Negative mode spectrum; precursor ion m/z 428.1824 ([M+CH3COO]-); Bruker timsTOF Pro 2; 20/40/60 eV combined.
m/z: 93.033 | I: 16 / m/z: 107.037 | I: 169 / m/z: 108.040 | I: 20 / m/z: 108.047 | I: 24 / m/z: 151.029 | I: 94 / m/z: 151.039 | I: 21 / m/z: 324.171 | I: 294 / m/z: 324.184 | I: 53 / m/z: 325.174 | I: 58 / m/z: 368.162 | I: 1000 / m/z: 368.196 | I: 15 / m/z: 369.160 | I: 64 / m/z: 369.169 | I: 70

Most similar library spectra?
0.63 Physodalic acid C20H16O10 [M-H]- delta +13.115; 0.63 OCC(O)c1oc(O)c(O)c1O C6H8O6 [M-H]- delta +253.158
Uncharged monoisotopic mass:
369.1689
Possible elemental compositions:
C20H23N3O4 (-0.8 ppm), C16H27F3NO3P (+1.3 ppm), C15H32ClN3OS2 (+2.7 ppm), C13H25F6N3S (+3.3 ppm), C12H24FN5O7 (+7.0 ppm); 67 CHNOPSFCl formulas within 10 ppm
Which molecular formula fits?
C20H23N3O4
Identify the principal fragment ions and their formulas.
368.162 C20H22N3O4-, 324.171 C19H22N3O2-, 107.037 C6H5NO-
Annotated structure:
CN1CCN(C(C(=O)Nc2ccc(O)c(C(=O)O)c2)c2ccccc2)CC1
